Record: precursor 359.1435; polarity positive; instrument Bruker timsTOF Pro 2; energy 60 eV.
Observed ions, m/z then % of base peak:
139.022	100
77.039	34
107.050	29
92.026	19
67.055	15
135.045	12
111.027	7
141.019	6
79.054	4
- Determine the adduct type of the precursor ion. [M+H]+
- Anyone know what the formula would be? C19H22N2O3S
- SMILES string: COc1cccc(C(=O)N2CCN(C(=O)c3cc(C)c(C)s3)CC2)c1
